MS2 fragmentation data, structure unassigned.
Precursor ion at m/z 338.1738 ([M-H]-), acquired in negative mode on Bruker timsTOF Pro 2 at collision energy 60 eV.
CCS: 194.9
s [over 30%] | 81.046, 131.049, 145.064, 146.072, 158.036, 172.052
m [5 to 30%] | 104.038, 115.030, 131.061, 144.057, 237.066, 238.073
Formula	C17H21N7O
Smiles	Cc1nn(C(C)(C)C)cc1C(=O)Nc1cccc(-n2nnnc2C)c1
